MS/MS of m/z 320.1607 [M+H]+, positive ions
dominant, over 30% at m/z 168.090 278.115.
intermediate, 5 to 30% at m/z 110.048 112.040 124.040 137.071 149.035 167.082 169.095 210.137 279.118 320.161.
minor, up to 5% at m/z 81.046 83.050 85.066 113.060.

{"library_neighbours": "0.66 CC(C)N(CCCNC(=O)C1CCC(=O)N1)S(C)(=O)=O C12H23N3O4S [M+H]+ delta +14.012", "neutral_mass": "319.1532", "formula": "C16H21N3O4", "neutral_losses": "C3H6 (propene) to 278.115", "rdbe": "8", "smiles": "c1(OCc2nnc(C3CCCOC3)o2)cccnc1OC(C)C", "instrument": "Bruker timsTOF Pro 2", "collision_energy": "stepped 20/40/60 eV", "ccs": "176.3"}
